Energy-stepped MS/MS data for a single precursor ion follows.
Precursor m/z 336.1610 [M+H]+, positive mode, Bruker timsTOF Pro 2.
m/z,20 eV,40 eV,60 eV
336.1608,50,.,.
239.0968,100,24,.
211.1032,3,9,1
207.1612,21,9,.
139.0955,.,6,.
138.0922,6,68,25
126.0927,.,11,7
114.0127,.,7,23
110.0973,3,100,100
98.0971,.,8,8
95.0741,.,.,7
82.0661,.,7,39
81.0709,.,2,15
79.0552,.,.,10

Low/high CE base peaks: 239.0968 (C10H15N4OS+) / 110.0973 (C7H12N+).
1. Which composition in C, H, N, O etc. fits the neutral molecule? C14H21N7OS
2. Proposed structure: Cc1nc(C)n(CC2CCCCN2CC(=O)Nc2nncs2)n1
